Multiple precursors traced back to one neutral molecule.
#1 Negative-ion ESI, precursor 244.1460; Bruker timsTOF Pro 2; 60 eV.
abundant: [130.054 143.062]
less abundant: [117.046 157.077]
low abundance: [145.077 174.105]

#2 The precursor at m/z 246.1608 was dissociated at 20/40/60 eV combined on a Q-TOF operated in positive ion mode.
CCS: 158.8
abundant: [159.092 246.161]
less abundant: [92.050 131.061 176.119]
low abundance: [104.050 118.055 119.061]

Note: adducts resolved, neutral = 245.1533 from 244.1460 as [M-H]-, 245.1535 from 246.1608 as [M+H]+.
Question: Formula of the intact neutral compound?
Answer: C14H19N3O
Question: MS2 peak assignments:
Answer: from the [M+H]+ precursor, 176.119 C10H14N3+; 159.092 C10H11N2+; 131.061 C8H7N2+; 119.061 C7H7N2+; 92.050 C6H6N+
Question: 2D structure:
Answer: CCCC(=O)NCCCc1nc2ccccc2[nH]1
